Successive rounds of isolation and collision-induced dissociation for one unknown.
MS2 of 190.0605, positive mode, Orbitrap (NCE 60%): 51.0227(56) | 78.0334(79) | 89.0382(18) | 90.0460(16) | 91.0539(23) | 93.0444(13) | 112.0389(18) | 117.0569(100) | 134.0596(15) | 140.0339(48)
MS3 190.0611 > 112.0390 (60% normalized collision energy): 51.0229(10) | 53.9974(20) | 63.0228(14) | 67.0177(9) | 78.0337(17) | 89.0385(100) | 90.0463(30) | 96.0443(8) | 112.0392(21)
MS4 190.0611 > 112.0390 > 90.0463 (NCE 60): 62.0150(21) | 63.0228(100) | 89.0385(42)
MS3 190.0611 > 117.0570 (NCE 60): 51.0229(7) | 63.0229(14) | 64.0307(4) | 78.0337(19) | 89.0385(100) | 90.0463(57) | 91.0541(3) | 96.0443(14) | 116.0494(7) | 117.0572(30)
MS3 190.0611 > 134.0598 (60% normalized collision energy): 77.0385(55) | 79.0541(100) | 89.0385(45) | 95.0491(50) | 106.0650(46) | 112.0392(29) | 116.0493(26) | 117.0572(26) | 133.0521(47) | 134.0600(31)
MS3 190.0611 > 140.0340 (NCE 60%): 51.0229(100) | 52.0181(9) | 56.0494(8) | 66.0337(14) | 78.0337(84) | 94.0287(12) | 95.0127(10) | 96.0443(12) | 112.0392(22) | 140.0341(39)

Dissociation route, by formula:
C9H8N3O2+ -(CN2O)-> C8H8NO+
adduct	[M+H]+
formula	C9H7N3O2
smiles	O=C(O)c1ccc(-n2cccn2)nc1
name	6-(1H-pyrazol-1-yl)nicotinic acid
